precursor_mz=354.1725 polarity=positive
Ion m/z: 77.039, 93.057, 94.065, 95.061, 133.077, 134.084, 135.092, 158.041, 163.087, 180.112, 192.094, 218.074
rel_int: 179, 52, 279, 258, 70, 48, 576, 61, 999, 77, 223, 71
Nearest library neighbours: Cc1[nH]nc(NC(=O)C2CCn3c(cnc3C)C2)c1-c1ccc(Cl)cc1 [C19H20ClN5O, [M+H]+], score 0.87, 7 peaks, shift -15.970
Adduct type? [M+H]+
Assigned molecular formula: C19H20FN5O
SMILES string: Cc1n[nH]c(NC(=O)C2CCn3c(cnc3C)C2)c1-c1ccc(F)cc1
Which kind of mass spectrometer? Bruker timsTOF Pro 2
CE: 60 eV
Collision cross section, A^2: 187.7
